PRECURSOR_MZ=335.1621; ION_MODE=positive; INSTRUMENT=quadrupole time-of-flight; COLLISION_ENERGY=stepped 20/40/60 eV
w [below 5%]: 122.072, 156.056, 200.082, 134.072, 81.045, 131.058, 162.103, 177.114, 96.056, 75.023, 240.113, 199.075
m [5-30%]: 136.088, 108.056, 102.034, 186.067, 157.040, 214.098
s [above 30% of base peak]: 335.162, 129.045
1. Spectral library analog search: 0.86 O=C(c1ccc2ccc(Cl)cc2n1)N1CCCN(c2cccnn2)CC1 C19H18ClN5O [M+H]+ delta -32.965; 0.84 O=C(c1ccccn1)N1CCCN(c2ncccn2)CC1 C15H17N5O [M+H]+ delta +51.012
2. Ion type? [M+H]+
3. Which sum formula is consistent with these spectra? C18H18N6O
4. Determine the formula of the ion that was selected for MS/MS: C18H19N6O+
5. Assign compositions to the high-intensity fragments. 136.088 C7H10N3+; 129.045 C8H5N2+; 108.056 C5H6N3+
6. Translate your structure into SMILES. O=C(c1cnc2ccccc2n1)N1CCCN(c2cccnn2)CC1
7. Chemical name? 2-[4-(pyridazin-3-yl)-1,4-diazepane-1-carbonyl]quinoxaline
